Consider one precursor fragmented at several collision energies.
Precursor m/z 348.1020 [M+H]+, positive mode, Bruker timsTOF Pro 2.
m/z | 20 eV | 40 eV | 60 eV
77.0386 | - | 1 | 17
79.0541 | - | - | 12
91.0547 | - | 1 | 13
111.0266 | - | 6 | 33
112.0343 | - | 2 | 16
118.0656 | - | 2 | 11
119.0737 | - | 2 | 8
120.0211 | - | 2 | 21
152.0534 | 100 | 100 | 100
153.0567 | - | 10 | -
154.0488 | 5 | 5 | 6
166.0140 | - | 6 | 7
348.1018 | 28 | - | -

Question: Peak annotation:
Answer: 152.0534 C8H10NS+; 118.0656 C8H8N+; 79.0541 C6H7+; 77.0386 C6H5+
Question: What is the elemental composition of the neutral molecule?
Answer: C16H17N3O4S
Question: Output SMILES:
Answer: CN(Cc1nc2c(s1)CCCC2)C(=O)c1ccc(O)c([N+](=O)[O-])c1
